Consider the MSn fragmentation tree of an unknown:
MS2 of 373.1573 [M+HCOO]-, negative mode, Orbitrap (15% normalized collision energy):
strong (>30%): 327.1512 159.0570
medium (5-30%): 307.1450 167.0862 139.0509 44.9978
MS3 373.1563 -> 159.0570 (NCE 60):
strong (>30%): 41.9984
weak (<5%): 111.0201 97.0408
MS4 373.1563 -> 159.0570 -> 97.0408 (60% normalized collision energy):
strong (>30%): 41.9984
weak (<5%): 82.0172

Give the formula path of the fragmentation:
C20H22FN2O4- -(C14H14O2)-> C6H8FN2O2- -(C2H3FO)-> C4H5N2O-
{"formula": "C19H21FN2O2", "smiles": "CC(NC(=O)C(c1ccccc1)c1ccccc1)C(=O)NCCF"}
